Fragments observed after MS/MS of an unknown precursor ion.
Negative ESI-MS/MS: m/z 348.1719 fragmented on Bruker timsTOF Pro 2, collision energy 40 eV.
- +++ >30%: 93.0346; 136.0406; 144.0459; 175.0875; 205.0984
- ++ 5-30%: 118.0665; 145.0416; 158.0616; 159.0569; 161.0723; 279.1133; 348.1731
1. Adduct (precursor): [M-H]-
2. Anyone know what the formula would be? C21H23N3O2
3. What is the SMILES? O=C(NCCc1c[nH]c2ccccc12)c1ccccc1N1CCOCC1
